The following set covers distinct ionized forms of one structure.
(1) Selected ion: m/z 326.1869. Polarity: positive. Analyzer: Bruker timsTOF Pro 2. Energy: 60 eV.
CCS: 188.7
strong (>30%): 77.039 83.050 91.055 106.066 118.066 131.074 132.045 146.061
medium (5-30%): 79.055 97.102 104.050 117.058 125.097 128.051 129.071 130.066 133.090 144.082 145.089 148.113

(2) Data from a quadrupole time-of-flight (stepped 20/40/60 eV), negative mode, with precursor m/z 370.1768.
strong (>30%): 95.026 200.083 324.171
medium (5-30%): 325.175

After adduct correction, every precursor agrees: 325.1796 from 326.1869 as [M+H]+, 325.1786 from 370.1768 as [M+HCOO]-.
formula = C19H23N3O2
fragments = from the [M+HCOO]- precursor, 324.171 C19H22N3O2-; 200.083 C11H10N3O-; 95.026 C4H3N2O-
smiles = c1ccc(Cn2cccnc2=O)cc1NC(=O)C1C(C)(C)C1(C)C
name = 2,2,3,3-tetramethyl-N-{3-[(2-oxo-1,2-dihydropyrimidin-1-yl)methyl]phenyl}cyclopropane-1-carboxamide
